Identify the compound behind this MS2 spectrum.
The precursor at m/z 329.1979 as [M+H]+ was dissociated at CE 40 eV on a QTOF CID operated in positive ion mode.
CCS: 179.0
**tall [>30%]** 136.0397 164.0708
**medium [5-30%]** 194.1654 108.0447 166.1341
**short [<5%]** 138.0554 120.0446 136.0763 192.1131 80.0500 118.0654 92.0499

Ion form [M+H]+; neutral M computed as 329.1979 - 1.0073 = 328.1906.
Of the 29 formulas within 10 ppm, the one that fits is C18H24N4O2 (+2.1 ppm, RDBE 9).
Top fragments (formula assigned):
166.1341 C9H16N3+, loss of C9H9NO2
164.0708 C9H10NO2+, loss of C9H15N3
138.0554 C7H8NO2+, loss of C11H17N3
136.0763 C8H10NO+, loss of C10H15N3O
136.0397 C7H6NO2+, loss of C11H19N3
120.0446 C7H6NO+, loss of C11H19N3O
108.0447 C6H6NO+, loss of C12H19N3O
Fragment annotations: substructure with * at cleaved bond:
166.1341 *N1CCCC(c2nccn2C)C1
164.0708 *C(=O)c1ccc(C)nc1OCC
138.0554 *Oc1nc(C)ccc1C(*)=O
136.0763 *c1ccc(C)nc1OCC
Structure: CCOc1nc(C)ccc1C(=O)N1CCCC(c2nccn2C)C1 (C18H24N4O2).
